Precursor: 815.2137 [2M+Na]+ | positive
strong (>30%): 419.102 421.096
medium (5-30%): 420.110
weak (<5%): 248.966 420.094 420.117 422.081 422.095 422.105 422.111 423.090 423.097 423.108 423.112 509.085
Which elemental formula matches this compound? C18H22Cl2N4O2. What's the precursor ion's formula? C36H44Cl4N8NaO4+. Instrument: Bruker timsTOF Pro 2. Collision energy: 40 eV. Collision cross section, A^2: 275.9.
